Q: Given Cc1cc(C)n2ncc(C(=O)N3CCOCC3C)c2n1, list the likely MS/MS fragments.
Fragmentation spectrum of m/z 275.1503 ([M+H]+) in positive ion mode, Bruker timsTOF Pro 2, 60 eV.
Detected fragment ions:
78.034 31 C5H4N+
92.050 23 C6H6N+
107.061 16
119.061 31
130.041 14 C7H4N3+
131.048 10
146.072 55 C8H8N3+
174.067 100 C9H8N3O+
